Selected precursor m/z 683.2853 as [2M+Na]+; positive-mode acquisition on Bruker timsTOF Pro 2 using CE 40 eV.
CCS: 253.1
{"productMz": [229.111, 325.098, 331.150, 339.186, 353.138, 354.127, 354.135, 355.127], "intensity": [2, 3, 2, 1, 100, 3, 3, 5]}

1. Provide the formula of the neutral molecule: C17H19FN4O2
2. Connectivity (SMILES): Cn1c(CNC(=O)C2Cc3cccc(F)c3O2)nnc1C1CCC1
